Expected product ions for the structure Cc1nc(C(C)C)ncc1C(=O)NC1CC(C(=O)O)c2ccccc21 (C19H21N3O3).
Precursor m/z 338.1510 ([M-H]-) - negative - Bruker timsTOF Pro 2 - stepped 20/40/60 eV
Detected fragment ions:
338.152 (73) [C19H20N3O3-] / 294.162 (1000) [C18H20N3O-] / 178.099 (148) [C9H12N3O-] / 135.093 (471) [C8H11N2-] / 130.066 (63) [C9H8N-] / 115.055 (32) [C9H7-]
